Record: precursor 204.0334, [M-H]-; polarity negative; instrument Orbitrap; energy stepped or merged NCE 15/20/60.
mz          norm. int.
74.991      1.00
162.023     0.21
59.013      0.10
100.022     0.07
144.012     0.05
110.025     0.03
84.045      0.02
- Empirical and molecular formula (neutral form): C7H11NO4S
- Which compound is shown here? Dacisteine
- Structure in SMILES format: CC(=O)NC(CSC(C)=O)C(=O)O
